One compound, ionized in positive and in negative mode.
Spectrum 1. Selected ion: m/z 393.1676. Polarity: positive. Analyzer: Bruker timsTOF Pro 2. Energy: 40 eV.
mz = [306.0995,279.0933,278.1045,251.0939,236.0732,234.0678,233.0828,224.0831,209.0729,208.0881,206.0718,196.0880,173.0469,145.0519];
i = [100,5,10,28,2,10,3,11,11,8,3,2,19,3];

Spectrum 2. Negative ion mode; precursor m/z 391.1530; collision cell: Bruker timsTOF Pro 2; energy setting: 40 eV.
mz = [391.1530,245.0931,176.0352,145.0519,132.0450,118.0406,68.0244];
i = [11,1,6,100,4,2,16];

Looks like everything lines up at 392.1603 from 393.1676 as [M+H]+, 392.1603 from 391.1530 as [M-H]- neutral.
Question: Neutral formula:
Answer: C20H20N6O3
Question: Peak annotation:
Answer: from the [M+H]+ precursor, 306.0995 C16H12N5O2+; 234.0678 C14H8N3O+; 224.0831 C13H10N3O+; 209.0729 C13H9N2O+; 173.0469 C8H5N4O+
Question: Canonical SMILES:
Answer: Cc1ccc(NC(=O)c2ccnc(-n3cncn3)c2)cc1C(=O)N1CCOCC1
